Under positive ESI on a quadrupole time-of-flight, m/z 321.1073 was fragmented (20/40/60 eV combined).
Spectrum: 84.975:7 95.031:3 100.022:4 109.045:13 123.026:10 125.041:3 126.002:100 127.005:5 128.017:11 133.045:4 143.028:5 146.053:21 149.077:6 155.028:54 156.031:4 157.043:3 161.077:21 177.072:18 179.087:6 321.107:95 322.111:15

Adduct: [M+H]+
Neutral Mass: 320.0995
Precursor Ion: C16H18FN2O2S+
Fragments: 161.077 C11H10F+, 146.053 C10H7F+, 109.045 C7H6F+
Diagnostic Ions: 109.045 = fluorobenzyl
Formula: C16H17FN2O2S
Rdbe: 9
Groups: amide, benzene ring, aryl fluoride
Smiles: c1cc(C2OCCC2CNC(=O)c2csnc2C)ccc1F
